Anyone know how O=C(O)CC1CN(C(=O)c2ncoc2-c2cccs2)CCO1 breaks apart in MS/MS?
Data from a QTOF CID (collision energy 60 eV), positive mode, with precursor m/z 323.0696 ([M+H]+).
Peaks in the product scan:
HIGH (>30%) | 110.9906 122.0066 [C6H4NS+]
MID (5-30%) | 94.9955 150.0017 [C7H4NOS+] 177.9972 [C8H4NO2S+]
LOW (<5%) | 78.0350 [C5H4N+] 122.9906
